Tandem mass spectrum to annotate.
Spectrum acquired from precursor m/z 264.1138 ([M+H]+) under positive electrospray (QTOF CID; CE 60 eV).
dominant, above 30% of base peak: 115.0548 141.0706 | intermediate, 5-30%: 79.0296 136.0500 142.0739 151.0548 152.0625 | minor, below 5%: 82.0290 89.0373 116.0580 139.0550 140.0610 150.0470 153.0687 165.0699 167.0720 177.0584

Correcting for [M+H]+, the parent compound comes out at 264.1138 - 1.0073 = 263.1065 Da.
At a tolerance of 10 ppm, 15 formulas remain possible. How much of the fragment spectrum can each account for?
C8H15ClFN7 +1.4 ppm, 82%
C13H14FN3O2 -1.8 ppm, 92%
C16H13N3O +2.5 ppm, 90%
C14H18NO2P -3.8 ppm, 83%
C9H10FN9 +8.4 ppm, 91%
Explained-intensity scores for C16H13N3O and C13H14FN3O2 are indistinguishable; the molecular formula is C16H13N3O (+2.5 ppm, RDBE 12).
Consistent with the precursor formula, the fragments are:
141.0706 C11H9+, loss of C5H5N3O
139.0550 C11H7+, loss of C5H7N3O
136.0500 C6H6N3O+, loss of C10H8
79.0296 C4H3N2+, loss of C12H11NO
Formula C16H13N3O - structure CNc1oc(Cc2cccc3ccccc23)nc1C#N.
